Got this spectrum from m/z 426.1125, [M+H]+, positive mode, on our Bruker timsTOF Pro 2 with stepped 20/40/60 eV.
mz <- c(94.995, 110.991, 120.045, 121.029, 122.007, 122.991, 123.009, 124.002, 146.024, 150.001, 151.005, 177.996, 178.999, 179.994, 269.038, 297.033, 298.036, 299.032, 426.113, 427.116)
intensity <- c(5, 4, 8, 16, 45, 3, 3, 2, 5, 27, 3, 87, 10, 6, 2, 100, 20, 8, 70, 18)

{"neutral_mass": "425.1045", "candidate_formulas": "C15H18F3N3O8 (+1.5 ppm), C21H19N3O5S (+1.6 ppm), C20H24ClNO5S (-2.7 ppm), C18H18ClF6N3 (-9.7 ppm); 226 CHNOPSFCl formulas within 10 ppm", "formula": "C21H19N3O5S", "precursor_ion": "C21H20N3O5S+", "rdbe": "14", "smiles": "O=C(Nc1ccc(C(=O)N2CCC(C(=O)O)CC2)cc1)c1ncoc1-c1cccs1"}
